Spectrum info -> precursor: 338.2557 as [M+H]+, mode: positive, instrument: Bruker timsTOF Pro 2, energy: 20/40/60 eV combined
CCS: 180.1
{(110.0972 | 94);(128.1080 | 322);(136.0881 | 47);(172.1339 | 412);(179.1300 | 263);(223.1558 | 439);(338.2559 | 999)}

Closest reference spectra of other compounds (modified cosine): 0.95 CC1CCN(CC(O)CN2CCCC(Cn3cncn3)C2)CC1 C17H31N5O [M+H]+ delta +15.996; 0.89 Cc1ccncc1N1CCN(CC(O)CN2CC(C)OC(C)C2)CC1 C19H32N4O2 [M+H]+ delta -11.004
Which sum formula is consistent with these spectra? C17H31N5O2
Compound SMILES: CC1CN(CC(O)CN2CCCC(Cn3cncn3)C2)CC(C)O1
